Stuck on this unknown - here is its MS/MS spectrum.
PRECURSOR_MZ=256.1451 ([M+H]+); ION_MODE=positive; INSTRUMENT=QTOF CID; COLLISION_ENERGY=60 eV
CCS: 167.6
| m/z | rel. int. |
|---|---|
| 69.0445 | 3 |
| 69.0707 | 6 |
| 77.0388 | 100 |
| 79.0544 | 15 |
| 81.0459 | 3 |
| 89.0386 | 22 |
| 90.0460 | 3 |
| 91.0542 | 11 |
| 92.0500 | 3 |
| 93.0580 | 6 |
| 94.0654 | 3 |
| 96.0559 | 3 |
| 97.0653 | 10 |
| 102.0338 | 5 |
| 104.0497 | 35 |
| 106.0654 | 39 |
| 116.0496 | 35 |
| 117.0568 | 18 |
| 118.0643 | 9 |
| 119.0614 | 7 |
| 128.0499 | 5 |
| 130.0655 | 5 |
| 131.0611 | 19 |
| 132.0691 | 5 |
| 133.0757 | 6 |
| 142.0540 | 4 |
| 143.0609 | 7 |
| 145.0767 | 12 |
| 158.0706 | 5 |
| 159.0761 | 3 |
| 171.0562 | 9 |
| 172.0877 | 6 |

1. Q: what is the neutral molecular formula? C15H17N3O
2. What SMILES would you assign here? CC1(C)CC1C(=O)Nc1cnn(-c2ccccc2)c1
